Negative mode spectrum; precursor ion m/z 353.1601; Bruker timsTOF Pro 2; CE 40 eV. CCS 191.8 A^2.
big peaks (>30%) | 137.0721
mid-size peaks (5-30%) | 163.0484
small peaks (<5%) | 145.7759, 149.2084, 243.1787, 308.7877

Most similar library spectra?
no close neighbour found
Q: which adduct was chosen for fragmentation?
[M-H]-
Composition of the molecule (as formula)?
C17H21F3N4O
Assigned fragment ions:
163.0484 C6H6F3N2-; 137.0721 C7H9N2O-
Notes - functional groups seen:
amide; piperidine; imidazole; trifluoromethyl
Give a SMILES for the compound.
Cc1cc(C)c(C(=O)N2CCCC(c3nc(C(F)(F)F)cn3C)C2)[nH]1
